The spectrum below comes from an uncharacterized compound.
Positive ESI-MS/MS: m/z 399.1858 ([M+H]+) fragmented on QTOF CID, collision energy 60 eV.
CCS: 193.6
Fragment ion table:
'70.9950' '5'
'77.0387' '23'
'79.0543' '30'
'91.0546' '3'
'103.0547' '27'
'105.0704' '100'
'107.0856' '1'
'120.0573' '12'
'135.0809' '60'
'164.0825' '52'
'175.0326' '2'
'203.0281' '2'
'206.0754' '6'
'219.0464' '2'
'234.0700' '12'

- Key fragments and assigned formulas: 234.0700 C11H12N3OS+; 206.0754 C10H12N3S+; 135.0809 C9H11O+; 105.0704 C8H9+; 103.0547 C8H7+; 91.0546 C7H7+; 79.0543 C6H7+; 77.0387 C6H5+
- Composition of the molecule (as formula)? C21H26N4O2S
- Detected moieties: methoxy, tertiary amine, benzene ring, thiazole
- Putative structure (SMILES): COc1ccccc1C(C)N(C)Cc1csc(-c2c(C)c(C)nn(C)c2=O)n1
